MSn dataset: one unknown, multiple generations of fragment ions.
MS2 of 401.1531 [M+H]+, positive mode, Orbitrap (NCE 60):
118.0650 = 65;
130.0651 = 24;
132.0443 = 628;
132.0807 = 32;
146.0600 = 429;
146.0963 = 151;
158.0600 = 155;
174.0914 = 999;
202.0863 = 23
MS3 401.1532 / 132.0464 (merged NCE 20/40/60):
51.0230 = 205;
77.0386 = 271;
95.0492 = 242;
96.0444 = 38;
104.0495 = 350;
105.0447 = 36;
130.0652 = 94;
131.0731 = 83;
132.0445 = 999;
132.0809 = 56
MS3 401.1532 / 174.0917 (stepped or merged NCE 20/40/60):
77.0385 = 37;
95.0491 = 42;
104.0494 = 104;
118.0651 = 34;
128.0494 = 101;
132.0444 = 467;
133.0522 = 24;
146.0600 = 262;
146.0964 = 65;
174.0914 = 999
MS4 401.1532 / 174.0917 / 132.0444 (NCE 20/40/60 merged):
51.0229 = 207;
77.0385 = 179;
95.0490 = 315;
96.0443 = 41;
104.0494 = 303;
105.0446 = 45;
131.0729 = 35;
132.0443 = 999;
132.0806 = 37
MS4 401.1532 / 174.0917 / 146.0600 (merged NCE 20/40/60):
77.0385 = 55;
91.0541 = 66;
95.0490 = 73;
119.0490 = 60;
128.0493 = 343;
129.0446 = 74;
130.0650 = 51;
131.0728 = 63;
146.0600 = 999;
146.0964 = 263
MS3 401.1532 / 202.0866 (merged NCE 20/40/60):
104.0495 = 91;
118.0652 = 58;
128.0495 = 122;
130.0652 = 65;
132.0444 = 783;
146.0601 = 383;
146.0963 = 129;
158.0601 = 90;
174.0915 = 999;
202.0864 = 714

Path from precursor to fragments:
C21H25N2O4S+, minus C10H13NO3S gives C11H12NO+, minus C3H6 gives C8H6NO+
C21H25N2O4S+, minus C10H13NO3S gives C11H12NO+, minus C2H4 gives C9H8NO+
C21H25N2O4S+, minus C9H13NO2S gives C12H12NO2+
- What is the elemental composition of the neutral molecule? C21H24N2O4S
- Enter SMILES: CC(C)c1cccc(S(=O)(=O)NC(=O)CCC2Cc3ccccc3NC2=O)c1
